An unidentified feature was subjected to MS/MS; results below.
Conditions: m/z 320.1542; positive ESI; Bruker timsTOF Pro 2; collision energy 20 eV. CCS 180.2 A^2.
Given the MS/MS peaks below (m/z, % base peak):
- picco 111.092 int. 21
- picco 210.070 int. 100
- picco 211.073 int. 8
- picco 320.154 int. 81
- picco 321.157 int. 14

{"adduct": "[M+H]+", "neutral_mass": "319.1467", "fragments": "210.070 C9H12N3OS+, 111.092 C6H11N2+", "formula": "C15H21N5OS", "rdbe": "8", "groups": "nitrile, urea", "smiles": "N#CCCN(C(=O)Nc1nnc(C2CCCCC2)s1)C1CC1"}
